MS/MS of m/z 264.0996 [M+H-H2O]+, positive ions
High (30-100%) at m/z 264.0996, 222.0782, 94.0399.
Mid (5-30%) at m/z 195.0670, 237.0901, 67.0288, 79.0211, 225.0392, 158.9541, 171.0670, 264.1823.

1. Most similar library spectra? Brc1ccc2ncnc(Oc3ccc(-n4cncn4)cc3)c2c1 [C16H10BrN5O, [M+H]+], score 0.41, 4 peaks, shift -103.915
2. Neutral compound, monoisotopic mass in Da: 281.1025
3. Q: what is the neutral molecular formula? C13H11N7O
4. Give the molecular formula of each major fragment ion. 195.0670 C11H7N4+; 171.0670 C9H7N4+; 94.0399 C4H4N3+
5. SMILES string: [nH]1ncnc1-c1ccccc1NC(=O)c1nccnc1N
6. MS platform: Orbitrap ID-X
7. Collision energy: stepped or merged NCE 20/45/60
